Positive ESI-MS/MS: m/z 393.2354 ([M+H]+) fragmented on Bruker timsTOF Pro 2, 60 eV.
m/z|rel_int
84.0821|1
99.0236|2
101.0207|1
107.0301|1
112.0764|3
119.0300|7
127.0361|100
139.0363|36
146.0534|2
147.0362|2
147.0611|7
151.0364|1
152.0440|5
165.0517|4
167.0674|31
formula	C22H30F2N2O2
precursor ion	C22H31F2N2O2+
smiles	CC(C)C(C)NC(=O)C1CCN(C(=O)C2(c3ccc(F)cc3F)CCC2)CC1
